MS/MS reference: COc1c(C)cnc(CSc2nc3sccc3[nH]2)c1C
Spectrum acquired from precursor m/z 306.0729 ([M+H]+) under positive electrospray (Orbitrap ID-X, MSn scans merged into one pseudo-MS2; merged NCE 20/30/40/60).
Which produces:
strong (>30%): 108.0806 [C7H10N+] 136.0755 [C8H10NO+] 151.0990 [C9H13NO+] 166.0321 [C8H8NOS+] 182.0633 [C9H12NOS+] 306.0727 [C14H16N3OS2+]
medium (5-30%): 65.0385 79.0541 93.0696 106.0650 [C7H8N+] 107.0728 [C7H9N+] 120.0806 [C8H10N+] 121.0884 [C8H11N+] 122.0963 [C8H12N+] 125.0166 [C5H5N2S+] 150.0912 [C9H12NO+]
